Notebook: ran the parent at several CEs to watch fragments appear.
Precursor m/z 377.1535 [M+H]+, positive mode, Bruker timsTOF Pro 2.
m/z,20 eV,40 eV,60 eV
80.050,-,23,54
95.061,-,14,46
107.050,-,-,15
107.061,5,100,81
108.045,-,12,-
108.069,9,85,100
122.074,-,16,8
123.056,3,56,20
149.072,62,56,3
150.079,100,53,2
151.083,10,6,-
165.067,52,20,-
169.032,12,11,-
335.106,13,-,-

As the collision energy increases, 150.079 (C8H10N2O+) gives way to 108.069 (C6H8N2+) as the dominant ion.
{"fragments": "335.106 C16H19N2O4S+; 169.032 C8H9O2S+; 150.079 C8H10N2O+; 149.072 C8H9N2O+; 122.074 C8H10O+; 108.069 C6H8N2+; 107.061 C6H7N2+", "formula": "C19H24N2O4S", "name": "N-[4-(4,5-dimethyl-2-propoxybenzenesulfonamido)phenyl]acetamide", "smiles": "CCCOc1cc(C)c(C)cc1S(=O)(=O)Nc1ccc(NC(C)=O)cc1"}
